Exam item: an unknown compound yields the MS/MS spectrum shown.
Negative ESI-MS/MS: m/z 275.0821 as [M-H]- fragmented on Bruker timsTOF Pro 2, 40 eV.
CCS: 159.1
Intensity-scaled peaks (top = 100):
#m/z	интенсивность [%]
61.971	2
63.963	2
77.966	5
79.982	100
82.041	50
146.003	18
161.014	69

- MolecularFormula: C9H16N4O4S
- Substructures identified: carboxylic acid; sulfonamide
- Structure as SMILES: CCC(C)C(NS(=O)(=O)c1cnn(C)n1)C(=O)O
